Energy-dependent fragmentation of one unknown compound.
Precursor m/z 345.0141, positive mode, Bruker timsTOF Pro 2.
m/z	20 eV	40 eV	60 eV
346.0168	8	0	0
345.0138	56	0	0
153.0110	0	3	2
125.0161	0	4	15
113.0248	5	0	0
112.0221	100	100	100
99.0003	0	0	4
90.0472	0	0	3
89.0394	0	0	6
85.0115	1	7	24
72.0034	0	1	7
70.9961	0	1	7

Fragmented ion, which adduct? [M+H]+. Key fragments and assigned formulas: 125.0161 C5H5N2S+, 112.0221 C5H6NS+. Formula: C13H13ClN2O3S2. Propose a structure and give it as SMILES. Cc1cnc(CNS(=O)(=O)c2cc(Cl)cc3c2OCC3)s1. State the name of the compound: 5-chloro-N-[(5-methyl-1,3-thiazol-2-yl)methyl]-2,3-dihydro-1-benzofuran-7-sulfonamide.
